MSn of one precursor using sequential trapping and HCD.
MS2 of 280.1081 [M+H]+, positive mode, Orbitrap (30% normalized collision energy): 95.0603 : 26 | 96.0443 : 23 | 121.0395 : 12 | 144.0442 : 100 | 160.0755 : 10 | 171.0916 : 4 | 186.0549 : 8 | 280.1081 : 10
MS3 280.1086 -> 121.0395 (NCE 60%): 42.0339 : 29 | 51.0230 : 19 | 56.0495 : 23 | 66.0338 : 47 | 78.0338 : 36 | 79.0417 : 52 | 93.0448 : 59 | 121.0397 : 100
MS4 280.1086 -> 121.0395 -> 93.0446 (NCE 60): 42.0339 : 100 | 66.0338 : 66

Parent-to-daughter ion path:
C16H14N3O2+ -(C10H9NO)-> C6H5N2O+ -(CO)-> C5H5N2+
Molecular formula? C16H13N3O2
Output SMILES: Cc1onc(-c2ccccc2)c1C(=O)Nc1ccncc1
